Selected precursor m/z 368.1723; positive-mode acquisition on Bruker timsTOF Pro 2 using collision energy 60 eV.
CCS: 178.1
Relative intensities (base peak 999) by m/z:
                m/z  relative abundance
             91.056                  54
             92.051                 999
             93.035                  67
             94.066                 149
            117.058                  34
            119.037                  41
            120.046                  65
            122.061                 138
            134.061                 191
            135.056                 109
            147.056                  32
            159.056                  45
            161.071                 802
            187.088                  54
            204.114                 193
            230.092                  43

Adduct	[M+H]+
Formula	C19H21N5O3
Smiles	COc1ncccc1CNC(=O)N1CCN(c2nc3ccccc3o2)CC1
